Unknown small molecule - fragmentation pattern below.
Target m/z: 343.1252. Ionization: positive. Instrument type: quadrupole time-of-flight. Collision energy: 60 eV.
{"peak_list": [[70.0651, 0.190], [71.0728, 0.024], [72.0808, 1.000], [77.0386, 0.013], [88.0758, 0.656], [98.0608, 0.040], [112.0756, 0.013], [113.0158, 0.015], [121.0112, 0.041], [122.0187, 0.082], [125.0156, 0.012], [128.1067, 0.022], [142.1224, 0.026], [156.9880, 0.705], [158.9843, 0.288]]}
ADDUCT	[M+H]+
FORMULA	C16H23ClN2O2S
SMILES	CC(C)(CNC(=O)CSc1ccc(Cl)cc1)N1CCOCC1
